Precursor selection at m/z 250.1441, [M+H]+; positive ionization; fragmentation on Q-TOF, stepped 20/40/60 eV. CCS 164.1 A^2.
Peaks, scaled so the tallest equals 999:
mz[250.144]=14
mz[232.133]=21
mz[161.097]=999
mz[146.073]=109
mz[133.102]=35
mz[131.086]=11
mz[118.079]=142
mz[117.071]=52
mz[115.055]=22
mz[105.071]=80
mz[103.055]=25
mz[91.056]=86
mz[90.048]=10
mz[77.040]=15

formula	C14H19NO3
smiles	CC(C)(C)c1ccc(C(=O)NCCC(=O)O)cc1
